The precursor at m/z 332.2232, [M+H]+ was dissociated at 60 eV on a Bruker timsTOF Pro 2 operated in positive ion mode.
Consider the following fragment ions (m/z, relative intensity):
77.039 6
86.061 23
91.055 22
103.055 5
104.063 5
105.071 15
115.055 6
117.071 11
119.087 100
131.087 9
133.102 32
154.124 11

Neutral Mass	331.2147
Fragments	133.102 C10H13+, 119.087 C9H11+, 86.061 C4H8NO+
Diagnostic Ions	91.055 = benzyl/tropylium, 77.039 = phenyl
Formula	C20H29NO3
Rdbe	7
Groups	amide, alcohol, benzene ring, morpholine
Smiles	Cc1cc(C)cc(CCC(=O)N2CCOCC2C2CCCC2O)c1
